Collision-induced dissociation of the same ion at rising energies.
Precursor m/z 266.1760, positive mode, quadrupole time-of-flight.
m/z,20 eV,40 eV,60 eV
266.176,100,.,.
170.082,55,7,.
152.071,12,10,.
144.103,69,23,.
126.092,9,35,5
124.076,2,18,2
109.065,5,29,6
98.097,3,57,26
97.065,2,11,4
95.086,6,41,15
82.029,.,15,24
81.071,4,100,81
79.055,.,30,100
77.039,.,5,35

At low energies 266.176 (C15H24NO3+) dominates the spectrum; 79.055 (C6H7+) does so at high energies.
Which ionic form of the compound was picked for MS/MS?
[M+H]+
Which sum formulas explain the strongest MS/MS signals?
170.082 C8H12NO3+, 152.071 C8H10NO2+, 144.103 C7H14NO2+, 126.092 C7H12NO+, 124.076 C7H10NO+, 109.065 C7H9O+, 98.097 C6H12N+, 97.065 C6H9O+
Suggest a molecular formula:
C15H23NO3
SMILES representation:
CC1CCC(C(=O)O)CN1C(=O)CC1=CCCCC1
Identify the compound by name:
1-[2-(cyclohex-1-en-1-yl)acetyl]-6-methylpiperidine-3-carboxylic acid
